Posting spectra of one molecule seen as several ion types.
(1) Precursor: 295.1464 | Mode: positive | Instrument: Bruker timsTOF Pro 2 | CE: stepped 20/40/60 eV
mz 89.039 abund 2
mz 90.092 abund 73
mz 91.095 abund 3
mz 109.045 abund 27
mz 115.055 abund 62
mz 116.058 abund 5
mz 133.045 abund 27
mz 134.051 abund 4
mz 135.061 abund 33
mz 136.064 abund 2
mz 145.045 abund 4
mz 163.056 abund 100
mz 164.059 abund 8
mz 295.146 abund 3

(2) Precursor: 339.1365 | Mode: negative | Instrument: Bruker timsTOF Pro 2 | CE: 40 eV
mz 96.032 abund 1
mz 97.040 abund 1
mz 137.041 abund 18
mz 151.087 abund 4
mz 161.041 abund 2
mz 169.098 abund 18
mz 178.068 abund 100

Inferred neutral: 294.1391 from 295.1464 as [M+H]+, 294.1383 from 339.1365 as [M+HCOO]-
FORMULA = C15H19FN2O3
FRAGMENTS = from the [M+H]+ precursor, 163.056 C10H8FO+, 135.061 C9H8F+, 133.045 C9H6F+, 115.055 C9H7+, 90.092 C4H12NO+
SMILES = CCC(CO)NC(=O)NC(C)c1cc2cccc(F)c2o1
